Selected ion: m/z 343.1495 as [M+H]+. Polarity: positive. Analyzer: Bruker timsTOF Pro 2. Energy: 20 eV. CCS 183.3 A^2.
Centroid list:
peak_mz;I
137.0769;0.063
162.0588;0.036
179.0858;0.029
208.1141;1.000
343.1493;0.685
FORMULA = C16H23FN2O3S
RDBE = 6
NAME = N-[2-(1,1-dioxo-1lambda6-thiomorpholin-4-yl)ethyl]-2-(4-fluorophenyl)butanamide
SMILES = Fc1ccc(C(CC)C(=O)NCCN2CCS(=O)(=O)CC2)cc1
